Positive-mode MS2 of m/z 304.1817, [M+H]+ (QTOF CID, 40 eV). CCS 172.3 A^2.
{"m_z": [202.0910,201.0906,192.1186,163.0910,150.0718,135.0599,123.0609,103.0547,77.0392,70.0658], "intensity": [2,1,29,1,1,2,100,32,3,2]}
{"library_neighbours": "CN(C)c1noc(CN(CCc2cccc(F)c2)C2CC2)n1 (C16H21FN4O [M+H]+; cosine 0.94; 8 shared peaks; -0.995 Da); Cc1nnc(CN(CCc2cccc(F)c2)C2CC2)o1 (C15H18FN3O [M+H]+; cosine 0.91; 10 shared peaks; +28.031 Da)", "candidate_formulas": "C17H22FN3O (-0.9 ppm), C14H23F2N3O2 (-4.7 ppm), C16H27ClFNO (-6.9 ppm), C11H24F3N3O3 (-8.4 ppm), C9H23F2N5O4 (+8.6 ppm); 16 CHNOPSFCl formulas within 10 ppm", "formula": "C17H22FN3O", "smiles": "CC(C)c1nnc(CN(CCc2cccc(F)c2)C2CC2)o1"}
